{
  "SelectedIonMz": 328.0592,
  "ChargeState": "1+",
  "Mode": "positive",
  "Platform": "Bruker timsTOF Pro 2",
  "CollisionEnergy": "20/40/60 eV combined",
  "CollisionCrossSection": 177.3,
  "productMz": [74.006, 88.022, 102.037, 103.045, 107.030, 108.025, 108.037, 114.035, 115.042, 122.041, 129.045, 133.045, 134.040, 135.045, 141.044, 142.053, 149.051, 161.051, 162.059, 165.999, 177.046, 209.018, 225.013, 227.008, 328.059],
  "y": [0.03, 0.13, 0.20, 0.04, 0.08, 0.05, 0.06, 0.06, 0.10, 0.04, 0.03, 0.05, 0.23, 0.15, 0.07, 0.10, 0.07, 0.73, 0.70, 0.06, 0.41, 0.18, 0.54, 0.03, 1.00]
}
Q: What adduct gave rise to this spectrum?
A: [M+H]+
Q: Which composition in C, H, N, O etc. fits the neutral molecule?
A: C13H14FN3O2S2
Q: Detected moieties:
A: sulfonamide; thioether; benzene ring; pyrazole; aryl fluoride
Q: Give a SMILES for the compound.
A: O=S(=O)(c1ccc(-n2cccn2)c(F)c1)N1CCSCC1
